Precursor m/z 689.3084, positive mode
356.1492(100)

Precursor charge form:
[2M+Na]+
Which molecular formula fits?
C19H19N5O
Label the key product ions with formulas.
356.1492 C19H19N5NaO+
How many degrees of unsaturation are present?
13
Which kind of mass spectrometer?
Bruker timsTOF Pro 2
Which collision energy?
40 eV
Collision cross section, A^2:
259.9
